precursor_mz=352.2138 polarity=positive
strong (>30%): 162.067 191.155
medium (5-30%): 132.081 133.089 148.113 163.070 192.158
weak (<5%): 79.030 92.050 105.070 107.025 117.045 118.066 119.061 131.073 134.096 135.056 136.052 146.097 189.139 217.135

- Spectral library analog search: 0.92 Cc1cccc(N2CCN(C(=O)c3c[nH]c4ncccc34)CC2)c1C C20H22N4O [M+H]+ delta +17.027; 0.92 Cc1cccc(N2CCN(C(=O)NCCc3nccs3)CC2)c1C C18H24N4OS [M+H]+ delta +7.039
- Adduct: [M+H]+
- Formula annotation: C20H25N5O
- What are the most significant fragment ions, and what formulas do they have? 217.135 C13H17N2O+, 191.155 C12H19N2+, 162.067 C8H8N3O+, 148.113 C10H14N+, 146.097 C10H12N+, 133.089 C9H11N+, 132.081 C9H10N+, 119.061 C7H7N2+
- Enter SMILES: c1(C)c(C)cccc1N1CCN(C(=O)Nc2ccc(C3CC3)nn2)CC1
- Which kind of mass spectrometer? Bruker timsTOF Pro 2
- Energy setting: stepped 20/40/60 eV
- CCS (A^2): 197.9
